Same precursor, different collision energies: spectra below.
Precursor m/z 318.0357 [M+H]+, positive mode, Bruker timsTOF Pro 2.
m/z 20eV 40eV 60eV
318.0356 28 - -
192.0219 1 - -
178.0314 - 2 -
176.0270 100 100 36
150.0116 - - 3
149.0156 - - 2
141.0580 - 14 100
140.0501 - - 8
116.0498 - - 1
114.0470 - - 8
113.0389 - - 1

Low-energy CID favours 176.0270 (C10H7ClN+), whereas high-energy CID favours 141.0580 (C10H7N+).
fragments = 176.0270 C10H7ClN+; 141.0580 C10H7N+
formula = C16H12ClNO2S
smiles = O=S(=O)(Cc1ccc(Cl)c2cccnc12)c1ccccc1
